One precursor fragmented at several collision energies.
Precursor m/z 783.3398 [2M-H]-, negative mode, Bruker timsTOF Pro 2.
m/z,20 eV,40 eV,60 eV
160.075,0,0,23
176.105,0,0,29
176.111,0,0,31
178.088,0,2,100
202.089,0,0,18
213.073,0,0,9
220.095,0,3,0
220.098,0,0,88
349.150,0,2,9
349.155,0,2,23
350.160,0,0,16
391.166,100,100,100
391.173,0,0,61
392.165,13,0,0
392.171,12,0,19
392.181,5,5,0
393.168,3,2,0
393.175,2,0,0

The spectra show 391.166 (C23H23N2O4-) as the strongest signal at low energy, with 178.088 (C10H12NO2-) taking its place at high energy.
fragments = 391.166 C23H23N2O4-, 349.155 C21H21N2O3-, 220.098 C12H14NO3-, 178.088 C10H12NO2-, 160.075 C10H10NO-
formula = C23H24N2O4
smiles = c1cccc(C(CCC(=O)O)NC(=O)CC2c3ccccc3C=CN2C(C)=O)c1
